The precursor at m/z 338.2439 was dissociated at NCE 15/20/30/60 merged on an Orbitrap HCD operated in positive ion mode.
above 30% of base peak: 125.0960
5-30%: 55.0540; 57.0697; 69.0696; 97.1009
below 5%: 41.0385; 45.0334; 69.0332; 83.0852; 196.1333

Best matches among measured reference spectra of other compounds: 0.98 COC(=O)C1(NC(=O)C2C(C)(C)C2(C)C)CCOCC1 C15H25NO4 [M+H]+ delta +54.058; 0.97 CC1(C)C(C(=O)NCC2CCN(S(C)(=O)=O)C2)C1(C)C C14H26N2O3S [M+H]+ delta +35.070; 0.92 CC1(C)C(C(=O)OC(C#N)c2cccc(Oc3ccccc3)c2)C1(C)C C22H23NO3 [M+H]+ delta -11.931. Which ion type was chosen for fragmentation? [M+H]+. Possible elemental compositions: C18H31N3O3 (+0.2 ppm), C15H32FN3O4 (-3.1 ppm), C12H32N7O2P (+3.3 ppm); 8 CHNOPSFCl formulas within 5 ppm. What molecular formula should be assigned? C18H31N3O3. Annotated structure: CC(C)COC(C)c1noc(CN(C)C(=O)C2C(C)(C)C2(C)C)n1.
